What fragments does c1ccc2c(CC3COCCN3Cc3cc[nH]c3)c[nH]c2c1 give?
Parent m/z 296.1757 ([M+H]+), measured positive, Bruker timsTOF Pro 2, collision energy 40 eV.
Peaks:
86.0609	999	C4H8NO+
80.0502	762	C5H6N+
132.0813	227	C9H10N+
130.0656	106	C9H8N+
144.0816	31	C10H10N+
118.0653	27	C8H8N+
117.0587	21	C8H7N+
CCS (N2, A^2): 166.5
